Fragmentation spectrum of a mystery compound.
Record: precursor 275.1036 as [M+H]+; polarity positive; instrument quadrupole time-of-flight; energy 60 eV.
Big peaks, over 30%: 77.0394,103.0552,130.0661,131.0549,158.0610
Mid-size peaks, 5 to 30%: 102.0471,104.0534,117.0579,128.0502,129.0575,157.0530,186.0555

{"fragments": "158.0610 C10H8NO+; 130.0661 C9H8N+; 77.0394 C6H5+", "formula": "C14H14N2O4", "rdbe": "9", "groups": "ester; amide; methoxy; pyridine; furan", "smiles": "O=C(NCC(=O)OC)c1ccc(-c2ccco2)nc1C"}
